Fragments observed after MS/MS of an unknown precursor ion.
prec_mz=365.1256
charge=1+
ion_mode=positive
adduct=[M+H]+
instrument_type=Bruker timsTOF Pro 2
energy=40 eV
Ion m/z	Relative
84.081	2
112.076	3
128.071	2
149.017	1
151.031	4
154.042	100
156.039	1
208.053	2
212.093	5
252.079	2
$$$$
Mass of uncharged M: 364.1190
Calculated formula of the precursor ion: C18H22ClN2O4+
Peak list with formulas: 212.093 C10H14NO4+; 154.042 C8H9ClN+; 151.031 C9H8Cl+
Elemental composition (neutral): C18H21ClN2O4
Putative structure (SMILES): CN1C(=O)CC(C(=O)N2CCCC(C(=O)O)C2)C1c1cccc(Cl)c1
